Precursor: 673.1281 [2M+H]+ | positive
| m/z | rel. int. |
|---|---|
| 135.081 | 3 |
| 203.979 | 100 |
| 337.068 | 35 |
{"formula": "C15H16N2O3S2", "smiles": "CNS(=O)(=O)c1csc(C(=O)NC2(c3ccccc3)CC2)c1", "instrument": "Bruker timsTOF Pro 2", "collision_energy": "40 eV", "ccs": "243.5"}
